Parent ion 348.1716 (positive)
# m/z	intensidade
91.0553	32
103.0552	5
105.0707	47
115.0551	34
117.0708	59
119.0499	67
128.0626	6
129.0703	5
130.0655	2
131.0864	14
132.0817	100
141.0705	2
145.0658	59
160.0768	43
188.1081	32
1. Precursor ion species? [M+H]+
2. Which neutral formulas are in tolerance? C18H22FN3O3 (-0.6 ppm), C21H21N3O2 (+2.7 ppm), C10H21N9O5 (-6.5 ppm), C13H28F3N3S2 (-9.7 ppm), C19H20F3N3 (+9.8 ppm); 51 CHNOPSFCl formulas within 10 ppm
3. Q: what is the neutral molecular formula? C21H21N3O2
4. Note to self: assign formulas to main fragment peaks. 132.0817 C9H10N+; 119.0499 C8H7O+; 117.0708 C9H9+
5. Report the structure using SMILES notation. Cc1ccc(-c2noc(CN3CCC4(C3)OCc3ccccc34)n2)cc1
6. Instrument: Bruker timsTOF Pro 2
7. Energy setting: 60 eV
8. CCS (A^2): 192.0
